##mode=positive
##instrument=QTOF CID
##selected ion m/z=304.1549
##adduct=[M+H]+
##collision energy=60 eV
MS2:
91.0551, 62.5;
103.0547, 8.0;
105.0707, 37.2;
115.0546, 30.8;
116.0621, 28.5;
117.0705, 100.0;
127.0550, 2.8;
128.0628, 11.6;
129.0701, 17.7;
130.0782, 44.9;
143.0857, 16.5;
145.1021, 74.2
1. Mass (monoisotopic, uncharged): 303.1471
2. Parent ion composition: C17H22NO4+
3. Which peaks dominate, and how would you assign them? 145.1021 C11H13+, 117.0705 C9H9+, 91.0551 C7H7+
4. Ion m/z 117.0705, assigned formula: C9H9+
5. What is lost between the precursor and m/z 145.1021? C6H9NO4
6. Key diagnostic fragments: 91.0551 = benzyl/tropylium
7. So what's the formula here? C17H21NO4
8. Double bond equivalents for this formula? 8
9. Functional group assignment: carboxylic acid; amide; benzene ring; morpholine
10. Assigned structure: C1CN(C(=O)C2(C)CCCc3ccccc32)CC(C(=O)O)O1
